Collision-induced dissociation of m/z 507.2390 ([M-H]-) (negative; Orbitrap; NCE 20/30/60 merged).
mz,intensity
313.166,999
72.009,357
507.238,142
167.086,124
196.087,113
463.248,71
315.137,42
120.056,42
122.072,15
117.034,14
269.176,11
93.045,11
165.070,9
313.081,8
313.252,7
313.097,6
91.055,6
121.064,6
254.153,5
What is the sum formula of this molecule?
C31H32N4O3
Which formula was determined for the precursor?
C31H31N4O3-
Which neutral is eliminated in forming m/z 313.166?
C14H10O
Which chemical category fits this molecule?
Benzene and substituted derivatives / Diphenylmethanes
Structure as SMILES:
Cc1cc(Cn2cnc3c2CC(C(=O)O)N(C(=O)C(c2ccccc2)c2ccccc2)C3)ccc1N(C)C
